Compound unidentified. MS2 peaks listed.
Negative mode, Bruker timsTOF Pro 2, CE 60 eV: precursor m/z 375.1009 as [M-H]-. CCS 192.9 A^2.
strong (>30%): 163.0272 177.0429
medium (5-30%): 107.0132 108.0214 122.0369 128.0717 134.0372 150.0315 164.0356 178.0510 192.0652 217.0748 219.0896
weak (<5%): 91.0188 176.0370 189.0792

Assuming [M-H]-, subtracting the adduct gives 375.1009 + 1.0073 = 376.1082 Da for the neutral.
Mass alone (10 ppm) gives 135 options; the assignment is C18H20N2O5S, error -3.0 ppm, RDBE 10.
Main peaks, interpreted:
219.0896 C12H13NO3-, loss of C6H6NO2S
178.0510 C9H8NO3-, loss of C9H11NO2S
177.0429 C9H7NO3-, loss of C9H12NO2S
163.0272 C8H5NO3-, loss of C10H14NO2S
122.0369 C7H6O2-, loss of C11H13N2O3S
Structural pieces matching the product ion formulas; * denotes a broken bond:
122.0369 *Oc1ccc(*)cc1OC
The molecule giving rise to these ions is COc1cc(C(=O)N2CCCC(C(=O)O)C2)ccc1OCc1cscn1 (C18H20N2O5S).
